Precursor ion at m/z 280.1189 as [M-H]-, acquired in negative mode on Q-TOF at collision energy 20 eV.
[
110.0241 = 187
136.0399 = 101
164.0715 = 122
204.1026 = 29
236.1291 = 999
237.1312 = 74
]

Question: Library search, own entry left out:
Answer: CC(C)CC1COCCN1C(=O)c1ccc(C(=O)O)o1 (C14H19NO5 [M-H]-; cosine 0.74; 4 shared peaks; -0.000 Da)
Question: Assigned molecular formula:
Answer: C14H19NO5
Question: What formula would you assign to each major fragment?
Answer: 236.1291 C13H18NO3-, 164.0715 C9H10NO2-, 136.0399 C7H6NO2-, 110.0241 C5H4NO2-
Question: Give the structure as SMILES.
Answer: COC1(C)CC(NC(=O)c2ccc(C(=O)O)o2)C1(C)C
